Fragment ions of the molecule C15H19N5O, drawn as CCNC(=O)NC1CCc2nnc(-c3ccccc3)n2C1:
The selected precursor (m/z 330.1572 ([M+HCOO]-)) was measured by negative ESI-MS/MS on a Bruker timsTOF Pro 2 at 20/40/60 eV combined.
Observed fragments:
Major [over 30%]:
213.1146 284.1517
Moderate [5 to 30%]:
157.0647 158.0725 170.0723 239.0951
Minor [up to 5%]:
87.0567 196.0871
Collision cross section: 182.6
